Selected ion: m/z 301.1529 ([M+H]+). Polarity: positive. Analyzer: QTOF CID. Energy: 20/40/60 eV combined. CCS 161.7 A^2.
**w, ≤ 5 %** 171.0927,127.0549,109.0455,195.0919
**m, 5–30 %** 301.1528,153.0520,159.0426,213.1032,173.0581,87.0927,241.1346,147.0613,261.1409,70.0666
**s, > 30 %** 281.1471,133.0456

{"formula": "C15H19F3N2O", "groups": "amide, primary amine, benzene ring, pyrrolidine, trifluoromethyl", "smiles": "CC(CC(=O)N1CCC(N)C1)c1ccccc1C(F)(F)F", "name": "1-[(3R)-3-aminopyrrolidin-1-yl]-3-[2-(trifluoromethyl)phenyl]butan-1-one"}
